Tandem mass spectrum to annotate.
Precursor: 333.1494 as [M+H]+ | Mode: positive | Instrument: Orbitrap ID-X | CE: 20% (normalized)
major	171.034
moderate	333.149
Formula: C15H20N6OS
Smiles: Cc1nnc(SCC(=O)N2CCN(c3ccccc3)CC2)n1N
